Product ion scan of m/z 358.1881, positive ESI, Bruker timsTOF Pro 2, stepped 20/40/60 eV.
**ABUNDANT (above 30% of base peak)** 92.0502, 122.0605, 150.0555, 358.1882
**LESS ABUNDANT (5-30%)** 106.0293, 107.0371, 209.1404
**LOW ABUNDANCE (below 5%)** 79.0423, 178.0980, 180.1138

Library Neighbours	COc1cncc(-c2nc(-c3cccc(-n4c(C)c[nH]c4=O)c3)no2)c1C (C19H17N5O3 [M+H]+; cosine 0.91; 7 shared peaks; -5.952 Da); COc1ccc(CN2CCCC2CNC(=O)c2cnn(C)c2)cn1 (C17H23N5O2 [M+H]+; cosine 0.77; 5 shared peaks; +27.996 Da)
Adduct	[M+H]+
Neutral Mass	357.1801
Formula	C18H23N5O3
Smiles	COc1cncc(C(=O)N2CCC(c3cc(O)nc(N(C)C)n3)C2)c1C
